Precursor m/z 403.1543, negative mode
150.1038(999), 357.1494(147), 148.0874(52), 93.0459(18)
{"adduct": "[M+HCOO]-", "formula": "C19H23ClN4O", "fragments": "357.1494 C19H22ClN4O-; 150.1038 C8H12N3-; 148.0874 C8H10N3-", "smiles": "N1(C(=O)NC2CC(c3ccc(Cl)cc3)C2)CCC(c2ccn[nH]2)CC1", "name": "4-(1H-pyrazol-5-yl)-N-[(1r,3r)-3-(4-chlorophenyl)cyclobutyl]piperidine-1-carboxamide", "instrument": "Bruker timsTOF Pro 2", "collision_energy": "20/40/60 eV combined", "ccs": "200.7"}
